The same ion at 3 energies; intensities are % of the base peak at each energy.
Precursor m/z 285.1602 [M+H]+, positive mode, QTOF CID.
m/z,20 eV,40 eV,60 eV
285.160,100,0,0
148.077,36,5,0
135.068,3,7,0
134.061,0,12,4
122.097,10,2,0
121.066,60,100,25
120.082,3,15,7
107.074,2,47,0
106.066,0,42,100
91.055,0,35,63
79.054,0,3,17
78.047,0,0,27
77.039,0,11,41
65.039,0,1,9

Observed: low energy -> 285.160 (C17H21N2O2+) base peak; high energy -> 106.066 (C7H8N+) base peak.
- Which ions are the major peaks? 148.077 C9H10NO+, 134.061 C8H8NO+, 121.066 C8H9O+, 120.082 C8H10N+, 107.074 C7H9N+, 106.066 C7H8N+, 91.055 C7H7+, 79.054 C6H7+
- Molecular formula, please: C17H20N2O2
- Structure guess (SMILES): COc1cccc(CNC(=O)c2cccc(N(C)C)c2)c1
- Which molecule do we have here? 3-(dimethylamino)-N-[(3-methoxyphenyl)methyl]benzamide
